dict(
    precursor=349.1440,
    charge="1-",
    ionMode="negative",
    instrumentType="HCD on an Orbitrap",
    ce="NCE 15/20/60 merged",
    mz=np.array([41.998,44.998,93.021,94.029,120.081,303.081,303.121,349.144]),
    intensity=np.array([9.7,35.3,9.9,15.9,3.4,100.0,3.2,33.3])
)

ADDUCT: [M+Cl]-
FORMULA: C17H22N4O2
PRECURSOR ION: C17H22ClN4O2-
DIAGNOSTIC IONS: 41.998 = cyanate
SMILES: Cc1ccc(NC(=O)Nc2cnn(C3CCOCC3)c2)cc1C
